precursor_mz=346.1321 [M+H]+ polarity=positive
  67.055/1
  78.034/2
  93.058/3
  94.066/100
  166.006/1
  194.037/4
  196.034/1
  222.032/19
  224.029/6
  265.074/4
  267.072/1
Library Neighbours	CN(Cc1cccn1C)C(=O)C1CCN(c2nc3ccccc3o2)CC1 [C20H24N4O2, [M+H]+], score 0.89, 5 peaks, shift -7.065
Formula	C18H20ClN3O2
Precursor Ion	C18H21ClN3O2+
Smiles	CN(Cc1cccn1C)C(=O)c1cc(N2CCCC2=O)ccc1Cl
Name	2-chloro-N-methyl-N-[(1-methyl-1H-pyrrol-2-yl)methyl]-5-(2-oxopyrrolidin-1-yl)benzamide
Instrument	Bruker timsTOF Pro 2
Collision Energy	stepped 20/40/60 eV
Ccs	180.9
